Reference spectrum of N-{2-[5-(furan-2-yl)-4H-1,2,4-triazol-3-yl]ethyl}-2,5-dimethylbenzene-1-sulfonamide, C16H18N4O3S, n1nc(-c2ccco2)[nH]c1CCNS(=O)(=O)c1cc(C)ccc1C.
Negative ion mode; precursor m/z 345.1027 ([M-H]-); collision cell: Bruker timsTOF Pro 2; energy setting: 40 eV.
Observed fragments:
**tall (>30%)** 120.057 / 148.052 / 184.044
**medium (5-30%)** 94.030 / 147.044 / 169.032
**short (<5%)** 79.019 / 133.029 / 160.052 / 177.079 / 345.101
CCS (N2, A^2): 177.9
